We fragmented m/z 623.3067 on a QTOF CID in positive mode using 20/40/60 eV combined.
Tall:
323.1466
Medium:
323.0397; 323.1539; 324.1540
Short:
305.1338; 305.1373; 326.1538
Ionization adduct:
[2M+Na]+
Provide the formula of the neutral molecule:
C16H20N4O2
